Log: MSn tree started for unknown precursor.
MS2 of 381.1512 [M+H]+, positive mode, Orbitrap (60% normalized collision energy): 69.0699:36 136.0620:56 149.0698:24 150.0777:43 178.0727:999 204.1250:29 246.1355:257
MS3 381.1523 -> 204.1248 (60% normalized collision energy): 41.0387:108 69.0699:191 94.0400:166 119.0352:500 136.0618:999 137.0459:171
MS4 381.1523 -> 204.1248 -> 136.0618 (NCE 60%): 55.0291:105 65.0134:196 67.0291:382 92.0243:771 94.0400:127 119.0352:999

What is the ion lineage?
C15H21N6O6+ -(C5H7NO6)-> C10H14N5+ -(C5H8)-> C5H6N5+
Which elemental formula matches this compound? C15H20N6O6. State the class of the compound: Nucleosides, nucleotides, and analogues / Purine nucleosides. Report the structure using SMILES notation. O=[N+]([O-])OCC1OC(n2cnc3c(NC4CCCC4)ncnc32)C(O)C1O. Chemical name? Trabodenoson.
